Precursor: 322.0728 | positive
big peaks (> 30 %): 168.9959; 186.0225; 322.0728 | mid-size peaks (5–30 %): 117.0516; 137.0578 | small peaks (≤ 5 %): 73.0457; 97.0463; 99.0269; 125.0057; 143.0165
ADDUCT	[M+H]+
FORMULA	C13H14F3NO3S
GROUPS	carboxylic acid; amide; thiophene; trifluoromethyl
SMILES	Cc1cc(C(=O)NC(CC(F)(F)F)C2CC2)sc1C(=O)O
INSTRUMENT	Bruker timsTOF Pro 2
COLLISION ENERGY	20 eV
CCS	170.7
